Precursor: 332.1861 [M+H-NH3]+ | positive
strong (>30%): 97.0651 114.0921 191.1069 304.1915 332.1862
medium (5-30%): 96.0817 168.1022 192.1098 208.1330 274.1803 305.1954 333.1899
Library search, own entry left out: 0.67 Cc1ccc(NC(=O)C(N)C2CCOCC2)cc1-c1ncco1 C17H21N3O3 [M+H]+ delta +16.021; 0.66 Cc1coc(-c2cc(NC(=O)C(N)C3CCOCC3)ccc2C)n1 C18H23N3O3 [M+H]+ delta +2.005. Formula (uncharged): C19H28N2O4. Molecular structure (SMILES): Cc1cc(C)c(C)c(OCCC(=O)NCC2(C(N)=O)CCOCC2)c1. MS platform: Bruker timsTOF Pro 2. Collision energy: 20 eV. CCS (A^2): 185.9.
